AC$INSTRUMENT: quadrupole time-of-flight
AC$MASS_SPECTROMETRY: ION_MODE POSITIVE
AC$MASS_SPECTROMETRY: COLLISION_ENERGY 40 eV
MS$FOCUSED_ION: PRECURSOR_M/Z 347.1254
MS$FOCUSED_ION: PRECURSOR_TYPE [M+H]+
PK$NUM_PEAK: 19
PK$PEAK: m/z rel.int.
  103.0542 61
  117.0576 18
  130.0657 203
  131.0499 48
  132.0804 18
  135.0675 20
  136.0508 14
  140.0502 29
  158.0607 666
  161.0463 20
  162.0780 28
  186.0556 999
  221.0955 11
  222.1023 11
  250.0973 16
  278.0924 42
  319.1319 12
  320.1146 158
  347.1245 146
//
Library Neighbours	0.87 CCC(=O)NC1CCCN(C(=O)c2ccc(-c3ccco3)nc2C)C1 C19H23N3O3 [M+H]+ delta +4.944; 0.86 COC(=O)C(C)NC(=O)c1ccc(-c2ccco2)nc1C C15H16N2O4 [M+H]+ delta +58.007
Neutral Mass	346.1178
Candidate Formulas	C18H14N6O2 (+0.9 ppm), C14H19FN2O7 (+1.4 ppm), C10H18N8O4S (+2.7 ppm), C9H21Cl2FN8O (-5.3 ppm); 87 CHNOPSFCl formulas within 10 ppm
Formula	C18H14N6O2
Fragments	186.0556 C11H8NO2+; 158.0607 C10H8NO+; 130.0657 C9H8N+
Groups	amide, pyridine, furan
Smiles	Cc1nc(-c2ccco2)ccc1C(=O)Nc1ccc(-n2cncn2)nc1
Name	6-(furan-2-yl)-2-methyl-N-[6-(1H-1,2,4-triazol-1-yl)pyridin-3-yl]pyridine-3-carboxamide
